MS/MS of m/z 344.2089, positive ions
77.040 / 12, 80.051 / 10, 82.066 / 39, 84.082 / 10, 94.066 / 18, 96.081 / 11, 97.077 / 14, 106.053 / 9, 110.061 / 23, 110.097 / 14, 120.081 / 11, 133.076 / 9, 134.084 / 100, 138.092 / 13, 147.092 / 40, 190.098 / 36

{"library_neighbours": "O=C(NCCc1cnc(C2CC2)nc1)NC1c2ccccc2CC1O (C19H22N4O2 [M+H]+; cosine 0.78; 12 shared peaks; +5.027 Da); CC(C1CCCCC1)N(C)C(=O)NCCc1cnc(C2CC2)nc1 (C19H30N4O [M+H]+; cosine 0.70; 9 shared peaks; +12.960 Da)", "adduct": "[M+H]+", "neutral_mass": "343.2008", "formula": "C18H25N5O2", "rdbe": "9", "smiles": "O=C1CCC(NC(=O)NCCc2cnc(C3CC3)nc2)C2(CCC2)N1", "instrument": "Bruker timsTOF Pro 2", "collision_energy": "60 eV", "ccs": "176.9"}
